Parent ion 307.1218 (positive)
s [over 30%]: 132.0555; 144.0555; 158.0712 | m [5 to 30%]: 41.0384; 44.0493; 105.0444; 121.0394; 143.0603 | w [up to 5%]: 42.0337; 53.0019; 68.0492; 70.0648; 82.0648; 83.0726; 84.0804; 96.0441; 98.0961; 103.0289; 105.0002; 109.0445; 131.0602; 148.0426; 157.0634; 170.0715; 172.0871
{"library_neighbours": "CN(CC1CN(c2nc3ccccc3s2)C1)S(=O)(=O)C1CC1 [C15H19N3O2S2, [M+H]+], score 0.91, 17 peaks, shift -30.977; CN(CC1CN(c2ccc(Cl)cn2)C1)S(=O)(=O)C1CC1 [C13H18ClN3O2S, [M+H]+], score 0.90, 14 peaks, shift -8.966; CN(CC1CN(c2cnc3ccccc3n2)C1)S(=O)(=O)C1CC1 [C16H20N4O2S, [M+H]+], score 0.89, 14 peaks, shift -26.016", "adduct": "[M+H]+", "candidate_formulas": "C14H18N4O2S (-1.7 ppm), C15H19N2O3P (+3.9 ppm), C9H21F3N4S2 (-4.7 ppm); 21 CHNOPSFCl formulas within 5 ppm", "formula": "C14H18N4O2S", "groups": "nitrile; sulfonamide; pyridine", "smiles": "CN(CC1CN(c2cccc(C#N)n2)C1)S(=O)(=O)C1CC1", "instrument": "Orbitrap ID-X", "collision_energy": "NCE 60"}
